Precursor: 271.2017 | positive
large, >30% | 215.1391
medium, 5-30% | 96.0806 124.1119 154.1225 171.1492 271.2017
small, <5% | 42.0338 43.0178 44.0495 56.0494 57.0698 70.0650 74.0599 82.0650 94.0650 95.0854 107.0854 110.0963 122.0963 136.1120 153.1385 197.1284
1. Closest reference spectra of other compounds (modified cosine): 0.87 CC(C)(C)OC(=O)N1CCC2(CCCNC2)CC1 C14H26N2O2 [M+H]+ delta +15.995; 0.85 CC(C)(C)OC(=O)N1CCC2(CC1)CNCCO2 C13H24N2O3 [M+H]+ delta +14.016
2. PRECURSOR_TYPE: [M+H]+
3. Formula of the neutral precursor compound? C14H26N2O3
4. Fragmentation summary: 215.1391 C10H19N2O3+, 171.1492 C9H19N2O+, 154.1225 C9H16NO+, 124.1119 C8H14N+, 96.0806 C6H10N+
5. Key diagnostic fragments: 57.0698 = butyl cation
6. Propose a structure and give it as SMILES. CC1OCC2(CCNCC2)C1NC(=O)OC(C)(C)C
7. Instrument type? Orbitrap ID-X
8. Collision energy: stepped or merged NCE 20/30/60
